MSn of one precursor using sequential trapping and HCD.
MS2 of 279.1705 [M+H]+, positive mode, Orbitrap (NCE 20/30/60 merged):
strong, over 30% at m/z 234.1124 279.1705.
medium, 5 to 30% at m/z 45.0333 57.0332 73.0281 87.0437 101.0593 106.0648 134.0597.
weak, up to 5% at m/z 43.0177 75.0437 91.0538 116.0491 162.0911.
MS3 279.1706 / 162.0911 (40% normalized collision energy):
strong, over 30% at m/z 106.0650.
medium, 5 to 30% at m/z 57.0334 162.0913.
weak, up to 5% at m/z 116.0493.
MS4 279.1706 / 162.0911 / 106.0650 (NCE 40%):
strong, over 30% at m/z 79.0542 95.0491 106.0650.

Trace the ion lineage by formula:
C15H23N2O3+, minus C5H11NO2 gives C10H12NO+, minus C3H4O gives C7H8N+
Which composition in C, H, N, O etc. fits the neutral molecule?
C15H22N2O3
Compound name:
rac-(2R,3R)-N-{2-[(ethylamino)methyl]phenyl}-3-methyl-1,4-dioxane-2-carboxamide
Molecular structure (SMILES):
CCNCc1ccccc1NC(=O)C1OCCOC1C
